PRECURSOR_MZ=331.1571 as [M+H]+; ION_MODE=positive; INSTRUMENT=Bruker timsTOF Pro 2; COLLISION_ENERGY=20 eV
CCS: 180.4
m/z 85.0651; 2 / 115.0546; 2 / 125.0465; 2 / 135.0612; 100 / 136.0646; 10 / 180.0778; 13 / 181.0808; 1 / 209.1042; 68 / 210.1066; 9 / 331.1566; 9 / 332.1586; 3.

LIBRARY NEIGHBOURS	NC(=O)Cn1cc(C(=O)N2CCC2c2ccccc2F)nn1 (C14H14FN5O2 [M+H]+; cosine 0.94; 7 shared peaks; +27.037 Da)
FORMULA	C17H19FN4O2
SMILES	c1(C(=O)N2CCC2c2ccccc2F)cn(CC2(C)COC2)nn1
